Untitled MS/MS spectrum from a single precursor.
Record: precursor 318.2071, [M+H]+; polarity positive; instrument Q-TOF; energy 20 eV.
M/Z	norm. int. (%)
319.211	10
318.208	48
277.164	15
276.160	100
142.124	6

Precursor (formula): C19H28NO3+
Fragment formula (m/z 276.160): C16H22NO3+
Name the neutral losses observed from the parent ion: C3H6 (propene) to 276.160
Formula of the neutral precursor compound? C19H27NO3
Structure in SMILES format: CC(C)Oc1ccccc1CC(=O)N1CCC2(CCCOC2)C1
